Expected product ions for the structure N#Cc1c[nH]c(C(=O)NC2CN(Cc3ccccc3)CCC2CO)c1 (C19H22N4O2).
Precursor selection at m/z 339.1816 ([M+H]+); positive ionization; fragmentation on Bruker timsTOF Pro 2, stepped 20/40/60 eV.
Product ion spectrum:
BEGIN PEAKS
65.0396 [2%] C5H5+
91.0547 [100%] C7H7+
114.0918 [2%] C6H12NO+
157.0984 [3%] C7H13N2O2+
204.1390 [17%] C13H18NO+
221.1660 [9%] C13H21N2O+
247.1207 [3%] C12H15N4O2+
339.1814 [79%] C19H23N4O2+
END PEAKS
Ion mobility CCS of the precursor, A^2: 192.5
